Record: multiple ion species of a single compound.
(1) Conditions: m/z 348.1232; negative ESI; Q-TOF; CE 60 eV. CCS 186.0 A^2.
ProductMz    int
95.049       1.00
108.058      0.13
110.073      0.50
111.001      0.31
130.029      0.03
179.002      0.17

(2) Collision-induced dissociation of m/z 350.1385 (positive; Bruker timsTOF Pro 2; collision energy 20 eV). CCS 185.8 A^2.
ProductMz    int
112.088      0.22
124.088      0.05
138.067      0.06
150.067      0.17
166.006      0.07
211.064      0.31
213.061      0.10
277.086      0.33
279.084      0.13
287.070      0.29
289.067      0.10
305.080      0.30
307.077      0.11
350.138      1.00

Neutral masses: 349.1305 from 348.1232 as [M-H]-; 349.1312 from 350.1385 as [M+H]+.
Molecular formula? C16H20ClN5O2
Which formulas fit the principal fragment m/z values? from the [M-H]- precursor, 179.002 C8H4ClN2O-, 111.001 C6H4Cl-, 110.073 C5H8N3-
Top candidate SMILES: CCNC(=O)c1cc(Cl)ccc1NCC(=O)Nc1cc(C)nn1C
